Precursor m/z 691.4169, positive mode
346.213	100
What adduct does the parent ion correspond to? [2M+H]+. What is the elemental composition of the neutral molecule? C19H27N3O3. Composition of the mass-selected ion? C38H55N6O6+. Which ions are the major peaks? 346.213 C19H28N3O3+. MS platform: Bruker timsTOF Pro 2. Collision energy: 20 eV. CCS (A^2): 258.6.
